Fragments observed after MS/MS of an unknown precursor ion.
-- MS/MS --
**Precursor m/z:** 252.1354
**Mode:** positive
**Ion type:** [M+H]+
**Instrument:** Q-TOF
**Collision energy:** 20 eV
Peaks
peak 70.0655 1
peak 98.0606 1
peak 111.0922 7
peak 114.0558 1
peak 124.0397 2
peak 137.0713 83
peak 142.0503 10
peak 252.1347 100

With [M+H]+ as the ion type, we get M = 252.1354 - 1.0073 = 251.1281.
Note: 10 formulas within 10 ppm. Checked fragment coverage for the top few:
C10H22NO4P -2.1 ppm, 82%
C11H22ClNO3 -2.8 ppm, 80%
C12H17N3O3 +4.5 ppm, 100%
C10H14FN7 -5.4 ppm, 87%
C7H18ClN7O +7.9 ppm, 22%
m/z 142.0503 -> C6H8NO3+ (from C12H17N3O3); no match within C10H14FN7.
best_formula=C12H17N3O3 ppm_error=+4.5 rdbe=6
Identify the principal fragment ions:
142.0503 C6H8NO3+, loss of C6H10N2
137.0713 C7H9N2O+, loss of C5H9NO2
111.0922 C6H11N2+, loss of C6H7NO3
Observed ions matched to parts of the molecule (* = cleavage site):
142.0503 *C(=O)N1CCC(C(=O)O)C1
137.0713 *C(=O)c1c(C)nn(C)c1C
111.0922 *c1c(C)nn(C)c1C
Final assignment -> 1-(1,3,5-trimethyl-1H-pyrazole-4-carbonyl)pyrrolidine-3-carboxylic acid, C12H17N3O3, c1(C(=O)N2CCC(C(=O)O)C2)c(C)nn(C)c1C
